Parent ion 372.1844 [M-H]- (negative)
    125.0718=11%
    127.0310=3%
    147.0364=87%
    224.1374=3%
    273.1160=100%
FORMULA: C19H24FN5O2
FRAGMENTS: 273.1160 C14H14FN4O-; 147.0364 C8H4FN2-; 125.0718 C6H9N2O-
SMILES: n1ccnc2cc(C(=O)NC3CCN(C(=O)NC(C)(C)C)CC3)c(F)cc12
INSTRUMENT: Bruker timsTOF Pro 2
COLLISION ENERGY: 20 eV
CCS: 201.7
